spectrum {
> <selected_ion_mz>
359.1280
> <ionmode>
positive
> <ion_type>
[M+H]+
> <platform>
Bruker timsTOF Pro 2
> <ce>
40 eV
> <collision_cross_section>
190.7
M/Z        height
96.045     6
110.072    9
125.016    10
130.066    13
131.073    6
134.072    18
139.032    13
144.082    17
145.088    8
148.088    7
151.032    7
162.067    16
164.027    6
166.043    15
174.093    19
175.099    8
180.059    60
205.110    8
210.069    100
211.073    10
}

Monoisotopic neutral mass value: 358.1197. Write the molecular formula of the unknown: C18H19ClN4O2. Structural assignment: c1(-c2cnn(C)c2)cc(CN2CCOC(c3ccccc3Cl)C2)on1. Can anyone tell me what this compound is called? 2-(2-chlorophenyl)-4-{[3-(1-methyl-1H-pyrazol-4-yl)-1,2-oxazol-5-yl]methyl}morpholine.
